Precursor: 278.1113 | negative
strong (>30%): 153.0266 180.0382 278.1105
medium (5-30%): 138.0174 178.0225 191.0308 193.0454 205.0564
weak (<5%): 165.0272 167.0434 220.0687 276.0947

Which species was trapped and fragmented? [M-H]-
Formula: C14H15F2N3O
Can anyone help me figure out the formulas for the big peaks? 180.0382 C8H4F2N3-; 178.0225 C8H2F2N3-; 165.0272 C8H3F2N2-
Structure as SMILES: Fc1cc2ncnc(NCC3CCCOC3)c2cc1F
Instrument: Bruker timsTOF Pro 2
Energy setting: 40 eV
Collision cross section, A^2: 174.2
